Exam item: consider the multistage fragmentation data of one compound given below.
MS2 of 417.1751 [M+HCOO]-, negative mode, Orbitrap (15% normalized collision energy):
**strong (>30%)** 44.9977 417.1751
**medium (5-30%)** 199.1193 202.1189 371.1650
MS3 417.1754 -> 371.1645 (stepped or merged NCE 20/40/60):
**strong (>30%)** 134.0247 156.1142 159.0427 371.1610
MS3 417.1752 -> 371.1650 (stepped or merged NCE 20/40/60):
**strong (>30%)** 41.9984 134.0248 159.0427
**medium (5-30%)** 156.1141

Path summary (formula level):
C18H24F3N4O4- -(CHFN)-> C17H23F2N3O4-
C18H24F3N4O4- -(CHFN)-> C17H23F2N3O4-
Formula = C17H23F3N4O2
Smiles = NC(=O)NCC1CCCN(C(=O)NCCc2ccccc2C(F)(F)F)C1
